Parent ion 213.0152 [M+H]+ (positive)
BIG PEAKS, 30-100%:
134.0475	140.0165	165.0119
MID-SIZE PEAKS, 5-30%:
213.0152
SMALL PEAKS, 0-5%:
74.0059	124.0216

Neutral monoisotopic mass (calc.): 212.0078. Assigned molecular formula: C8H8N2OS2. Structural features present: aniline nitrogen, thioether, benzene ring. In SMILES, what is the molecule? CSC1=N[S+]([O-])c2ccccc2N1. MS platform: Orbitrap ID-X. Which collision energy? NCE 20%.
